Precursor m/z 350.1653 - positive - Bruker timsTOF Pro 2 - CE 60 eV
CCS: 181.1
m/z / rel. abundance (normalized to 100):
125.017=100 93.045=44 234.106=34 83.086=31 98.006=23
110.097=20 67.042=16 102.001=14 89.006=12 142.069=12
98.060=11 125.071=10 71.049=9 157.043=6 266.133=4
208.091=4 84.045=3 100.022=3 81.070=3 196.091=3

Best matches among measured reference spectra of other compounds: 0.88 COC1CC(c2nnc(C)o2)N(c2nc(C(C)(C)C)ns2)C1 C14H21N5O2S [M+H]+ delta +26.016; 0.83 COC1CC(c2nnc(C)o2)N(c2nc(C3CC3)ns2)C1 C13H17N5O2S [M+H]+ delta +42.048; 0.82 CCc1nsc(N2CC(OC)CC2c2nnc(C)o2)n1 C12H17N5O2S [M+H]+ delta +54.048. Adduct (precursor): [M+H]+. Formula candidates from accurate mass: C16H23N5O2S (+2.2 ppm), C13H22ClF2N7 (-3.7 ppm), C13H27N5O2S2 (-7.4 ppm), C14H22F3N5S (+9.2 ppm); 53 CHNOPSFCl formulas within 10 ppm. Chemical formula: C16H23N5O2S. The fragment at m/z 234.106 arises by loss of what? C4H8N2O2. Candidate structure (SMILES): COC1CC(c2nc(C)no2)N(c2nc(C3CCCCC3)ns2)C1.
